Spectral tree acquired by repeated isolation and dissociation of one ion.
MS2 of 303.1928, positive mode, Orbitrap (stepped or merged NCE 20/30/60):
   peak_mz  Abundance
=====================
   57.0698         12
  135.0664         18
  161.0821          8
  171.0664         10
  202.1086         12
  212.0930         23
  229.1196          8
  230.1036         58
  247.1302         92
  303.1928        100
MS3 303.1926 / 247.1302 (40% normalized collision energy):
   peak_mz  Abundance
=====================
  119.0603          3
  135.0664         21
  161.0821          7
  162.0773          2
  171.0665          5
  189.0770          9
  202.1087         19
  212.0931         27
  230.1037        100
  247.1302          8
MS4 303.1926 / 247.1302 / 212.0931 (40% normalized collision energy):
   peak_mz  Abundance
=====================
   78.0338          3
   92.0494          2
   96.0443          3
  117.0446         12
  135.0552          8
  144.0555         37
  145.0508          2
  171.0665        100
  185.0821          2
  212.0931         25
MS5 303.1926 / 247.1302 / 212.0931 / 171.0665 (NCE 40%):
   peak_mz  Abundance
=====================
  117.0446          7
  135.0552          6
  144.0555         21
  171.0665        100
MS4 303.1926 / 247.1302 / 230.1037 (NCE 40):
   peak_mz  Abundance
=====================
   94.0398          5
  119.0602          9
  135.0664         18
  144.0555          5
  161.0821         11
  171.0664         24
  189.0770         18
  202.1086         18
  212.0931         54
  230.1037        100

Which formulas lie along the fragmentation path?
C15H23N6O+, minus C4H8 gives C11H15N6O+, minus H5NO gives C11H10N5+, minus C2H3N gives C9H7N4+
C15H23N6O+, minus C4H8 gives C11H15N6O+, minus H3N gives C11H12N5O+
1. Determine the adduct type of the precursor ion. [M+H]+
2. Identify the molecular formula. C15H22N6O
3. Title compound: N-tert-butyl-1-{3-methyl-[1,2,4]triazolo[4,3-a]pyrazin-8-yl}pyrrolidine-3-carboxamide
4. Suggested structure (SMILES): Cc1nnc2c(N3CCC(C(=O)NC(C)(C)C)C3)nccn12
